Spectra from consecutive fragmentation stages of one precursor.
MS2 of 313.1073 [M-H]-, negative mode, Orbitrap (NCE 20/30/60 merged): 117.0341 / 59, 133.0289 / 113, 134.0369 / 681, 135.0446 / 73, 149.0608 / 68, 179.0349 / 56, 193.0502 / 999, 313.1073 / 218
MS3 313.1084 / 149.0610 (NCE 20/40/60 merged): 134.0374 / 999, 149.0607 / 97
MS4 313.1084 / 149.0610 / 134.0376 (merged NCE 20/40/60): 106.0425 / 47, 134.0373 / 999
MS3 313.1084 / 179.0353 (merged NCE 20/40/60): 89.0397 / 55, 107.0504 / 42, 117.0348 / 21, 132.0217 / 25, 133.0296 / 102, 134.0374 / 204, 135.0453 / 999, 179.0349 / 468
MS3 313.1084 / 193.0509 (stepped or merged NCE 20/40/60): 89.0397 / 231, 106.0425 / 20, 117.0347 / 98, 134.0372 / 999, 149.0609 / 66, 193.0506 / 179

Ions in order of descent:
C18H17O5-, minus C9H8O3 gives C9H9O2-, minus CH3 gives C8H6O2-
C18H17O5-, minus C9H10O gives C9H7O4-
C18H17O5-, minus C8H8O gives C10H9O4-
Which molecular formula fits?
C18H18O5
Compound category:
Phenylpropanoids and polyketides > Cinnamic acids and derivatives
Please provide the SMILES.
COc1cc(C=CC(=O)OCCc2ccc(O)cc2)ccc1O
Identified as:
p-Hydroxyphenethyl trans-ferulate
